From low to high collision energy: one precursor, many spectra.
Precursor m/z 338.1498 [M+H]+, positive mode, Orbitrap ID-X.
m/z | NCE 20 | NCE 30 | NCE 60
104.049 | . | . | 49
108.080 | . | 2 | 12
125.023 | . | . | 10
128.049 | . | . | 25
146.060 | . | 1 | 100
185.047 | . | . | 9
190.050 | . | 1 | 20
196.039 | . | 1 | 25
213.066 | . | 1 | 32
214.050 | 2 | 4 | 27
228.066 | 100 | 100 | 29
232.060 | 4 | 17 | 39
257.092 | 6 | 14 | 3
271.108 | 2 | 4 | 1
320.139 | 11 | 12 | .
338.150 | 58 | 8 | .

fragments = 320.139 C19H18N3O2+; 257.092 C14H13N2O3+; 228.066 C13H10NO3+; 214.050 C12H8NO3+; 213.066 C12H9N2O2+; 196.039 C12H6NO2+
formula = C19H19N3O3
smiles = COc1cc(=O)n(-c2ccccc2)cc1C(=O)NCCn1cccc1
